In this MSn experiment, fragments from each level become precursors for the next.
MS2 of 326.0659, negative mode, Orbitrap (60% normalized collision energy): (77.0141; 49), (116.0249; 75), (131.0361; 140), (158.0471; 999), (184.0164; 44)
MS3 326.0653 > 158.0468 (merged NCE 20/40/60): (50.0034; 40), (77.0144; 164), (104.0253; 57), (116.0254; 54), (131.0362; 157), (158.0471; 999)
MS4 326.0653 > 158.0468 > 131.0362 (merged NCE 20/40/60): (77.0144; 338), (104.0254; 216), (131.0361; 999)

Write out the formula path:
C12H13ClN5O4- -(C5H9ClO4)-> C7H4N5- -(CHN)-> C6H3N4-
How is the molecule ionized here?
[M+Cl]-
State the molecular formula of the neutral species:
C12H13N5O4
What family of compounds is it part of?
Pyrrolopyrimidine nucleosides and nucleotides
Molecular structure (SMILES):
N#Cc1cn(C2OC(CO)C(O)C2O)c2ncnc(N)c12
Substance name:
Toyocamycin
Where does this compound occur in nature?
Streptomyces diastatochromogenes, Streptomyces toyocaensis, Streptomyces sparsogenes, Streptomyces rimosus
